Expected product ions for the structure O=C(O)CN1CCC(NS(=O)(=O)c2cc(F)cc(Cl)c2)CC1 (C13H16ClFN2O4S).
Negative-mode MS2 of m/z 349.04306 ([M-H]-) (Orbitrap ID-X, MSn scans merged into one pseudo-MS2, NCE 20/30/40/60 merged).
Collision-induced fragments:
61.97050	62	NOS-
63.96230	258	O2S-
64.97012	92	HO2S-
77.96548	222	NO2S-
78.97329	31	HNO2S-
79.98114	54	H2NO2S-
88.01926	82
108.02558	27
128.99139	796	C6H3ClF-
144.00222	458
144.98621	21
157.02250	129
170.01785	27
184.03343	43
192.95314	204	C6H3ClFO2S-
207.96412	999	C6H4ClFNO2S-
241.09135	967
247.99517	423	C9H8ClFNO2S-
305.05323	573	C12H15ClFN2O2S-
349.04304	239	C13H15ClFN2O4S-
